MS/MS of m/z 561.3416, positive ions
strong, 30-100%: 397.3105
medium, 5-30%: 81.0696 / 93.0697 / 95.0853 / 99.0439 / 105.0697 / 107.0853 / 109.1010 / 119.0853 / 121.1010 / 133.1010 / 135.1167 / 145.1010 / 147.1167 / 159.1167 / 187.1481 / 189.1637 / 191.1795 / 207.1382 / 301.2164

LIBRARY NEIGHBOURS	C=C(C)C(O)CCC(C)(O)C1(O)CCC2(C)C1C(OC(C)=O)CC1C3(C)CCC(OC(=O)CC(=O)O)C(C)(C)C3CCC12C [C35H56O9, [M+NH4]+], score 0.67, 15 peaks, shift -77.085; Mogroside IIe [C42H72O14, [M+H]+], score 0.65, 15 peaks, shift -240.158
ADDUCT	[M+H]+
CANDIDATE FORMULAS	C32H48O8 (-1.1 ppm), C22H50Cl2N8O4 (+2.0 ppm), C26H54Cl2N2O6 (-2.8 ppm), C37H41FN4 (+5.0 ppm); 105 CHNOPSFCl formulas within 5 ppm
FORMULA	C32H48O8
CLASS	Triterpenoids
NP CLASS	Terpenoids > Triterpenoids
SMILES	CC(=O)OC1CC2C3(C)CCC(OC(=O)CC(=O)O)C(C)(C)C3CCC2(C)C2(C)CCC(C3(C)CCC(=O)O3)C12
REPORTED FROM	Betula pendula
INSTRUMENT	Orbitrap ID-X, MSn scans merged into one pseudo-MS2
COLLISION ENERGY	merged NCE 15/20/40/60
